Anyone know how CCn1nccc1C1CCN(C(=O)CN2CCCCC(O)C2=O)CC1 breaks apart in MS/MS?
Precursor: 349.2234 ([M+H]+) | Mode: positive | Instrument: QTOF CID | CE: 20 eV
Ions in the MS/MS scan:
170.0816   100 [C8H12NO3+]
142.0865   20 [C7H12NO2+]
114.0918   5 [C6H12NO+]
349.2242   5 [C18H29N4O3+]
180.1501   4 [C10H18N3+]
CCS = 176.9
